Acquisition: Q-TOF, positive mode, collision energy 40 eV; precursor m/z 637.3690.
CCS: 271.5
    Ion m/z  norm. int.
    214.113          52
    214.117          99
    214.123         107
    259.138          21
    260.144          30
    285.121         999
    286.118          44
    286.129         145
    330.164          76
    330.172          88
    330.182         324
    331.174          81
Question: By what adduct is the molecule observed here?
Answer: [2M+Na]+
Question: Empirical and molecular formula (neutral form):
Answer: C16H25N3O3
Question: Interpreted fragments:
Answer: 285.121 C14H18N2NaO3+
Question: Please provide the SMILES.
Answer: CCCOc1cc(C)ccc1NC(C)C(=O)NC(=O)NCC
